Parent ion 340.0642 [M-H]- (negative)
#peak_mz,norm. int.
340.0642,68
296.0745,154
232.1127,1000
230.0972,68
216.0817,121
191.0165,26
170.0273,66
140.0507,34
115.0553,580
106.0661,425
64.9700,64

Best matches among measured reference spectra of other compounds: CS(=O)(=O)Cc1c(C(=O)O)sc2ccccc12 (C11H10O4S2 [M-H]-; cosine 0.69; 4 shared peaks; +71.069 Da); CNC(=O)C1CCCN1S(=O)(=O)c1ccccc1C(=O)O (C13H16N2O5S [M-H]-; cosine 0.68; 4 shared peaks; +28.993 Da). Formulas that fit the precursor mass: C18H15NO4S (-2.1 ppm), C8H11ClF3N9O (-3.6 ppm), C11H15N7O2S2 (-4.1 ppm), C17H13FN3O2P (-4.3 ppm), C12H20ClNO6S (+4.4 ppm); 51 CHNOPSFCl formulas within 5 ppm. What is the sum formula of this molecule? C18H15NO4S. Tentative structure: c1cccc2c(S(=O)(=O)N(C)c3ccccc3C(=O)O)cccc12. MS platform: Orbitrap ID-X, MSn scans merged into one pseudo-MS2. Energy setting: NCE 20/30/40/60 merged.
